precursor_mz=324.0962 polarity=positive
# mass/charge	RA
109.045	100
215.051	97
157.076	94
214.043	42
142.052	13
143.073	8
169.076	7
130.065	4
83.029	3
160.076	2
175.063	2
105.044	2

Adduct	[M+H]+
Formula	C18H14FN3S
Diagnostic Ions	109.045 = fluorobenzyl
Smiles	Cc1cc2nnc(SCc3ccccc3F)n2c2ccccc12
Instrument	Orbitrap ID-X
Collision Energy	NCE 60
